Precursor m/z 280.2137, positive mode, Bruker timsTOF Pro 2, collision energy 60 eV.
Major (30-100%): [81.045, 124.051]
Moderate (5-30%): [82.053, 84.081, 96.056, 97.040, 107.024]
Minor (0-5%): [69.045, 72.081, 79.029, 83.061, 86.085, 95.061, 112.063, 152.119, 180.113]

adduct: [M+H]+
neutral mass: 279.2059
fragments: 124.051 C5H6N3O+; 84.081 C5H10N+; 81.045 C4H5N2+
formula: C14H25N5O
groups: tertiary amine, urea, pyrazole
smiles: CCCCn1ncc(NC(=O)N2CC(N(C)C)C2)c1C
